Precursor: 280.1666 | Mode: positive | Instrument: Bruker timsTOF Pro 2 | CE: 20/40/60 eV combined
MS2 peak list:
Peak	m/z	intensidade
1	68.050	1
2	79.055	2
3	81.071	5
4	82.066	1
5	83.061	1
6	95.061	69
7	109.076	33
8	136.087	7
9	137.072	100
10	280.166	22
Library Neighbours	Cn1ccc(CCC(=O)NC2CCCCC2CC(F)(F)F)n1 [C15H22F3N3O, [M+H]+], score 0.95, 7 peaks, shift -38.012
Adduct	[M+H]+
Neutral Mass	279.1583
Candidate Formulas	C14H21N3O3 (+3.7 ppm), C14H21F4N (-6.1 ppm), C8H22N7O2P (+7.4 ppm), C14H24ClF2N (+10.0 ppm); 12 CHNOPSFCl formulas within 10 ppm
Formula	C14H21N3O3
Fragments	137.072 C7H9N2O+; 136.087 C7H10N3+; 109.076 C6H9N2+; 95.061 C5H7N2+; 81.071 C6H9+
Smiles	N(C(=O)CCc1ccn(C)n1)C1CCC(C(=O)O)CC1
